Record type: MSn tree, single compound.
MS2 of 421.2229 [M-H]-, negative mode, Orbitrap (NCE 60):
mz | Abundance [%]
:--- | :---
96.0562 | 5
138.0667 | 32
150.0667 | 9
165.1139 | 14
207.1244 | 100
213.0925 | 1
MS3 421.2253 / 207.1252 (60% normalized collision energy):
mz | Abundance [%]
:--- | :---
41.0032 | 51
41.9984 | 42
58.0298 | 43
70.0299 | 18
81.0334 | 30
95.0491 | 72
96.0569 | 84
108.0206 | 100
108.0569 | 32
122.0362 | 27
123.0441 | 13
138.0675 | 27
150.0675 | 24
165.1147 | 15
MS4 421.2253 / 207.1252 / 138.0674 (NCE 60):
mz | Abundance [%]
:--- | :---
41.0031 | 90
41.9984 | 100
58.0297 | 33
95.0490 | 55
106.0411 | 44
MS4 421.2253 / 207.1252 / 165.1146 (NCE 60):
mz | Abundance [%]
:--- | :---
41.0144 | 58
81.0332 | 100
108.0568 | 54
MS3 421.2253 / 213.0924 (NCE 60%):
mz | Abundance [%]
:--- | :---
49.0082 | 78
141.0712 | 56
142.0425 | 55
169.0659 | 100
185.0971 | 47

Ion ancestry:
C24H29N4O3-, minus C14H14O2 gives C10H15N4O-, minus C4H7N gives C6H8N3O-
C24H29N4O3-, minus C14H14O2 gives C10H15N4O-, minus C2H2O gives C8H13N4-
C24H29N4O3-, minus C10H16N4O gives C14H13O2-
formula	C24H30N4O3
smiles	C(=O)(Cc1coc2cc(C)c(C(C)C)cc12)N1CCCC(c2[nH]ncc2NC(C)=O)C1
